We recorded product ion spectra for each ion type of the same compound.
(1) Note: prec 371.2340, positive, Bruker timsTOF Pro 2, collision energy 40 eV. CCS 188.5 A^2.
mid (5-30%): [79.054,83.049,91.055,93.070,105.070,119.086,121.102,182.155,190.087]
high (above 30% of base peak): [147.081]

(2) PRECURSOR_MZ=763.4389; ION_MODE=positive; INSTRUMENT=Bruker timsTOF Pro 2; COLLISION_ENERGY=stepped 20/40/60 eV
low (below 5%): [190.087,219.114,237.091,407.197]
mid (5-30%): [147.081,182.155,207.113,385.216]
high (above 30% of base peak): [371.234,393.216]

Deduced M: 370.2267 from 371.2340 as [M+H]+; 370.2248 from 763.4389 as [2M+Na]+.
1. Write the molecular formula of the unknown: C22H30N2O3
2. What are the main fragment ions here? from the [M+H]+ precursor, 147.081 C10H11O+, 121.102 C9H13+, 119.086 C9H11+, 93.070 C7H9+, 91.055 C7H7+
3. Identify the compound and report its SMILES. O=C(NCCc1ccc2c(c1)CCO2)N1CC2(CCC2)C1C1CCOCC1
